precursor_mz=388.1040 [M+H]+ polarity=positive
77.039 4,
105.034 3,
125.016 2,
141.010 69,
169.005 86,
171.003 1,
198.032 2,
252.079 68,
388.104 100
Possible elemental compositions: C12H23ClN3O7P (+1.3 ppm), C17H17ClF3N3O2 (+1.5 ppm), C15H25Cl2FNO3P (+8.8 ppm); 146 CHNOPSFCl formulas within 10 ppm. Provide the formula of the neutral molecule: C17H17ClF3N3O2. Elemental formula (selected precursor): C17H18ClF3N3O2+. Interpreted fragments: 252.079 C13H15ClNO2+, 169.005 C8H6ClO2+, 141.010 C7H6ClO+. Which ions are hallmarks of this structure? 105.034 = benzoyl. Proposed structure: O=C(O)c1ccc(CN2CCC(n3ccc(C(F)(F)F)n3)CC2)cc1Cl. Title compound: 2-chloro-4-({4-[3-(trifluoromethyl)-1H-pyrazol-1-yl]piperidin-1-yl}methyl)benzoic acid. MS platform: Bruker timsTOF Pro 2. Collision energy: stepped 20/40/60 eV. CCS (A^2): 184.3.
